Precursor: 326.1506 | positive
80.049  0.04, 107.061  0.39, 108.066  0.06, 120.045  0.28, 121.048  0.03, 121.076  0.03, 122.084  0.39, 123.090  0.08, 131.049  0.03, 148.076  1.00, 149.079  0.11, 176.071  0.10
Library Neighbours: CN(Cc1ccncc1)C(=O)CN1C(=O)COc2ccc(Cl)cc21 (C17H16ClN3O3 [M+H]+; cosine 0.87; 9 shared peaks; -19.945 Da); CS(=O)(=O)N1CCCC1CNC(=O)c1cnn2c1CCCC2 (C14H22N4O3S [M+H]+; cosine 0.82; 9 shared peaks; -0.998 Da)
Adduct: [M+H]+
Neutral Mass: 325.1426
Formula: C18H19N3O3
Precursor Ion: C18H20N3O3+
Fragments: 176.071 C10H10NO2+, 148.076 C9H10NO+, 122.084 C7H10N2+, 120.045 C7H6NO+, 107.061 C6H7N2+
Smiles: CC1Oc2ccccc2N(CC(=O)N(C)Cc2ccncc2)C1=O
Instrument: Bruker timsTOF Pro 2
Collision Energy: 40 eV
Ccs: 177.4
